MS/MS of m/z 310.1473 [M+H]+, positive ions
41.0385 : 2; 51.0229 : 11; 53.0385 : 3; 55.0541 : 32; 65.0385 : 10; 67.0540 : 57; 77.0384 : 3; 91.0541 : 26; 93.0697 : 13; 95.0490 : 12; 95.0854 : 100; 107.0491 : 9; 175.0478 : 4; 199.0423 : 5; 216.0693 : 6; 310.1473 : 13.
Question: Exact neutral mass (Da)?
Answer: 309.1399
Question: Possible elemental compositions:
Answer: C14H17F2N5O (-0.3 ppm), C16H23NO3S (+0.5 ppm), C14H25F2NS2 (+1.2 ppm), C6H19ClF3N9 (-1.2 ppm), C9H17F6N5 (+3.9 ppm); 13 CHNOPSFCl formulas within 5 ppm
Question: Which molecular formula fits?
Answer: C16H23NO3S
Question: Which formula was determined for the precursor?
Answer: C16H24NO3S+
Question: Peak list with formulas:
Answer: 95.0854 C7H11+; 67.0540 C5H7+; 55.0541 C4H7+
Question: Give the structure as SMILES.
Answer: O=S(=O)(CCO)c1ccc(CNC2CCC23CCC3)cc1
Question: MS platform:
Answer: Orbitrap ID-X, MSn scans merged into one pseudo-MS2
Question: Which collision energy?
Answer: NCE 20/30/40/60 merged
